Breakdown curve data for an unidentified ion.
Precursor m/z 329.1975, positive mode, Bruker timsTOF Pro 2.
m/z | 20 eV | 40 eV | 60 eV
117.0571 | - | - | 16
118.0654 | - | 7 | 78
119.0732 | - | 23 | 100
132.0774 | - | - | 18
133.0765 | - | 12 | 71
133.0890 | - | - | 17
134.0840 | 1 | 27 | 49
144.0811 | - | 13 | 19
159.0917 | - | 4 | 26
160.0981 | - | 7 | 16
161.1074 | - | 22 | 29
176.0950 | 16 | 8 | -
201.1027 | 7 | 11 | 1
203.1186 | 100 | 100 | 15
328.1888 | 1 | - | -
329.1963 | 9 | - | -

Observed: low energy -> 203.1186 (C12H15N2O+) base peak; high energy -> 119.0732 (C8H9N+) base peak.
{"adduct": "[M+H]+", "fragments": "203.1186 C12H15N2O+; 201.1027 C12H13N2O+; 176.0950 C10H12N2O+; 161.1074 C10H13N2+; 160.0981 C10H12N2+; 159.0917 C10H11N2+; 144.0811 C10H10N+; 134.0840 C8H10N2+", "formula": "C18H24N4O2", "smiles": "CCCCc1noc(C(C)Nc2ccc3c(c2)CCN3C(C)=O)n1"}
